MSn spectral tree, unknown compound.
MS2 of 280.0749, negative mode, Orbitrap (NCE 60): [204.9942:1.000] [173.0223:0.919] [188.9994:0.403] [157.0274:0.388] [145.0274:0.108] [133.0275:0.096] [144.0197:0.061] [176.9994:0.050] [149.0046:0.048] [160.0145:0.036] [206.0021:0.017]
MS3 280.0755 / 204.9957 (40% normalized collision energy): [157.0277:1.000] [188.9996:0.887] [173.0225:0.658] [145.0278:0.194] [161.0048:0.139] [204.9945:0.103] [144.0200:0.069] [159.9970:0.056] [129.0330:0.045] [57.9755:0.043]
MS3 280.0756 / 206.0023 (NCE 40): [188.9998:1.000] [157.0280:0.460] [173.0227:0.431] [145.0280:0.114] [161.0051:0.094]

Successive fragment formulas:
C12H14N3O3S-, minus C4H10O gives C8H4N3O2S-
Question: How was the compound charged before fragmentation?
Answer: [M-H]-
Question: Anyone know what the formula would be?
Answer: C12H15N3O3S
Question: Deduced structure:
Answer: CCC[S+]([O-])c1ccc2nc(NC(=O)OC)[nH]c2c1
Question: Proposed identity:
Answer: Ricobendazole
